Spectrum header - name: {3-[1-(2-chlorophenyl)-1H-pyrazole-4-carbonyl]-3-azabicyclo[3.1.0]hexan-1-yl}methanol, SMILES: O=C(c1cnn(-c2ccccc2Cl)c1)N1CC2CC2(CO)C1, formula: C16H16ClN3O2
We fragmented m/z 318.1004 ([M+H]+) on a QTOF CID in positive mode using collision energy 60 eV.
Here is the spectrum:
- (90.0335 11.6) C6H4N+
- (111.0006 54.6) C6H4Cl+
- (114.0345 57.0)
- (114.0475 14.4)
- (115.0418 27.9)
- (123.0007 45.9)
- (138.0120 52.8)
- (139.0082 14.2)
- (141.0454 26.2) C9H5N2+
- (142.0530 90.1) C9H6N2+
- (149.0150 17.6)
- (150.0107 100.0)
- (153.0216 10.8)
- (162.0108 15.3) C9H5ClN+
- (163.0072 17.8)
- (170.0482 26.8)
- (177.0217 28.3) C9H6ClN2+
- (178.0058 25.3)
- (179.0020 9.4)
- (205.0163 58.6) C10H6ClN2O+
